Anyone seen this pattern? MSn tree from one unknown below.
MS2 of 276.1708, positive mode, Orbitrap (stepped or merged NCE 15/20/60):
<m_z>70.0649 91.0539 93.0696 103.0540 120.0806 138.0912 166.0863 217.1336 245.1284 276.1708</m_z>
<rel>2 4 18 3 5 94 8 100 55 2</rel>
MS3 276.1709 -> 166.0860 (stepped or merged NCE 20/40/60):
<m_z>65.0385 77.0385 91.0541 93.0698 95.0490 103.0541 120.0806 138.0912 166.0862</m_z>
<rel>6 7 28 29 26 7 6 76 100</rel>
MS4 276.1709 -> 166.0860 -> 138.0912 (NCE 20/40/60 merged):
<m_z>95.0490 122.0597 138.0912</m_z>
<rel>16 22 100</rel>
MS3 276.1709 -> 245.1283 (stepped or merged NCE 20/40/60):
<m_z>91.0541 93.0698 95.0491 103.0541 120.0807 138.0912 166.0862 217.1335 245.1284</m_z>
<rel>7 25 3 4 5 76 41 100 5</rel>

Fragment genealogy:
C15H22N3O2+ -(CH5N)-> C14H17N2O2+
adduct	[M+H]+
formula	C15H21N3O2
smiles	CNC(=O)C1CCCN1C(=O)c1ccc(C(C)C)cn1
